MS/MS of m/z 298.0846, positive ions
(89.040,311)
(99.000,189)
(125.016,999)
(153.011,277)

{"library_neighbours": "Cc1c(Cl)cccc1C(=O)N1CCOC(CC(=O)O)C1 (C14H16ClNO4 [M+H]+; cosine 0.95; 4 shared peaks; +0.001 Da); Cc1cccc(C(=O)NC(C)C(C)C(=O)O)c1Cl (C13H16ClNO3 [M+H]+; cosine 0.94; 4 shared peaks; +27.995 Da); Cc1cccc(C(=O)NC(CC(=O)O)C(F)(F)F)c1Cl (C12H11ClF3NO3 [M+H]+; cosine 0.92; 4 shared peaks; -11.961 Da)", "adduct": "[M+H]+", "formula": "C14H16ClNO4", "fragments": "153.011 C8H6ClO+; 125.016 C7H6Cl+; 89.040 C7H5+", "smiles": "c1(Cl)c(C)cccc1C(=O)N1CCOCC1CC(=O)O", "name": "2-[4-(2-chloro-3-methylbenzoyl)morpholin-3-yl]acetic acid", "instrument": "Bruker timsTOF Pro 2", "collision_energy": "60 eV", "ccs": "160.3"}
